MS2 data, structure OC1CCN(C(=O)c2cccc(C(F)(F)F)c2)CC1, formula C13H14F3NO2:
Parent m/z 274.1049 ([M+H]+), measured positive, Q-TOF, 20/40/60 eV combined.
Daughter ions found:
95.0301	46
125.0206	30
145.0267	795	C7H4F3+
173.0225	999	C8H4F3O+
256.0954	268	C13H13F3NO+
274.1060	368	C13H15F3NO2+
